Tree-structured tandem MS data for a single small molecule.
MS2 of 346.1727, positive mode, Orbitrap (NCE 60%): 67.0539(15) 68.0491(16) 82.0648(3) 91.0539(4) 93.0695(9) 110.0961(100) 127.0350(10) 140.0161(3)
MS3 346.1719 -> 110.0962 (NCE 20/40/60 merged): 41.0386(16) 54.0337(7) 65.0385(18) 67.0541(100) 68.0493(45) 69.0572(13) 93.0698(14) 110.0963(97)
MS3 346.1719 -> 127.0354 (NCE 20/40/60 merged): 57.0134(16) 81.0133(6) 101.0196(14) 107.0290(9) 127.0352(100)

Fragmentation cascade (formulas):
C19H22F2N3O+ -(C12H10F2N2O)-> C7H12N+
C19H22F2N3O+ -(C12H17N3O)-> C7H5F2+
- Which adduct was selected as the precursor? [M+H]+
- Predicted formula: C19H21F2N3O
- Structure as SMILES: Cc1cnn(C2CC3CCC(C2)N3C(=O)Cc2ccc(F)cc2F)c1
